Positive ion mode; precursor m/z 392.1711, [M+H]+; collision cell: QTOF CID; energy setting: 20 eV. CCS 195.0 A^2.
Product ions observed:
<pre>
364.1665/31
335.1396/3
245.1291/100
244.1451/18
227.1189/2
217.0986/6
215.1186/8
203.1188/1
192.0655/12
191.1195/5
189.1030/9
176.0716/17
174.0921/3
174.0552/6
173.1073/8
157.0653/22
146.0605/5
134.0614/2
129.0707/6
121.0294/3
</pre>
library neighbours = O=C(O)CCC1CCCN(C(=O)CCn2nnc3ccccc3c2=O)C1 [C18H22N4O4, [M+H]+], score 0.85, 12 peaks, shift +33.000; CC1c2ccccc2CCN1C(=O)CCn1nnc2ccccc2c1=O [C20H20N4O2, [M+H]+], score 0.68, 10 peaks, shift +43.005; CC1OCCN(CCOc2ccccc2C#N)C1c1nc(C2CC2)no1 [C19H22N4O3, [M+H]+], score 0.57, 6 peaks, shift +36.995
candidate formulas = C21H21N5O3 (-1.6 ppm), C18H24F3NO5 (+8.1 ppm), C15H29ClF3N3OS (-8.6 ppm); 98 CHNOPSFCl formulas within 10 ppm
formula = C21H21N5O3
rdbe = 14
smiles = C(C(N)=O)c1cccc2c1CCN(C(=O)CCn1nnc3ccccc3c1=O)C2
